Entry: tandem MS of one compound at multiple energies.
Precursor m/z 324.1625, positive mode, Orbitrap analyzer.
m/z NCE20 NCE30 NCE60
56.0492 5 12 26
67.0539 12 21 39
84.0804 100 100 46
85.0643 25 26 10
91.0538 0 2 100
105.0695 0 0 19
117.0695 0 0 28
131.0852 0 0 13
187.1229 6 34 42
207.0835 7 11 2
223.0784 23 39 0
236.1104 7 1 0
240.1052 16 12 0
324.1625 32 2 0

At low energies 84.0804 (C5H10N+) dominates the spectrum; 91.0538 (C7H7+) does so at high energies.
ADDUCT	[M+H]+
FRAGMENTS	240.1052 C12H18NO2S+; 223.0784 C12H15O2S+; 207.0835 C12H15OS+; 131.0852 C10H11+; 117.0695 C9H9+; 105.0695 C8H9+; 91.0538 C7H7+; 85.0643 C5H9O+
FORMULA	C17H25NO3S
SMILES	O=S(=O)(NCC1CCCO1)c1ccc(C2CCCCC2)cc1
